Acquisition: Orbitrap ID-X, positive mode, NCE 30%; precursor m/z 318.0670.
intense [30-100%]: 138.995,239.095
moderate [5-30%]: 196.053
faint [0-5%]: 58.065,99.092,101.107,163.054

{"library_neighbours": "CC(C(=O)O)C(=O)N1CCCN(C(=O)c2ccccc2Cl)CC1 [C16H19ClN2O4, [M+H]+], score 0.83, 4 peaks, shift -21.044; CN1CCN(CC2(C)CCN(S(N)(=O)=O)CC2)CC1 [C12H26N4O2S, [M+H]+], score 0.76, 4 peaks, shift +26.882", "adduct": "[M+H]+", "neutral_mass": "317.0601", "formula": "C12H16ClN3O3S", "fragments": "239.095 C12H16ClN2O+, 196.053 C10H11ClNO+, 138.995 C7H4ClO+", "groups": "amide; sulfonamide; benzene ring; aryl chloride", "smiles": "NS(=O)(=O)N1CCCN(C(=O)c2ccc(Cl)cc2)CC1"}
